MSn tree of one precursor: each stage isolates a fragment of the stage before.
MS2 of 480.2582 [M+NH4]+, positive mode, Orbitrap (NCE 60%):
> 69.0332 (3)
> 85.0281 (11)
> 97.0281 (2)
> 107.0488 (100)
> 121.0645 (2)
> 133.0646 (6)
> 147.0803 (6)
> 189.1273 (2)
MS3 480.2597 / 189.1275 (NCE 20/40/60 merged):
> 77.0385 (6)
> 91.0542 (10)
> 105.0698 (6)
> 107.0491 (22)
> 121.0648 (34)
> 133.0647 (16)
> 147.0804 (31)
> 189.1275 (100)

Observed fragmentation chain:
C25H38NO8+, minus C12H21NO7 gives C13H17O+
Formula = C25H34O8
Class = Phenylpropanoids and polyketides > Diarylheptanoids > Linear diarylheptanoids
Np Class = Shikimates and Phenylpropanoids; Diarylheptanoids; Linear diarylheptanoids
Smiles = OC1C(OC(CCCCc2ccc(O)cc2)CCc2ccc(O)cc2)OC(CO)C(O)C1O
Name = (2r,3r,4s,5s,6r)-2-[1,7-bis(4-hydroxyphenyl)heptan-3-yloxy]-6-(hydroxymethyl)oxane-3,4,5-triol
